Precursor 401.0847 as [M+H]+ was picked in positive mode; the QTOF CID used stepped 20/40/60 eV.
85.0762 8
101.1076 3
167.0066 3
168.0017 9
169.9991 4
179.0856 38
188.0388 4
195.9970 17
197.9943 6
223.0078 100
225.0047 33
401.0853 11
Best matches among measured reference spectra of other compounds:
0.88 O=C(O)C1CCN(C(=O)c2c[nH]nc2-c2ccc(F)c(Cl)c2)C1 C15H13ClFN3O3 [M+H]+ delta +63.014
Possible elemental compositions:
C16H18ClFN4O3S (+0.5 ppm), C15H10F2N10S (-1.1 ppm), C10H18F5N4O3PS (+4.2 ppm), C21H12N4O5 (-8.4 ppm); 232 CHNOPSFCl formulas within 10 ppm
Molecular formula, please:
C16H18ClFN4O3S
2D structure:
Fc1ccc(-c2n[nH]cc2C(=O)N2CCN(S(C)(=O)=O)C(C)C2)cc1Cl
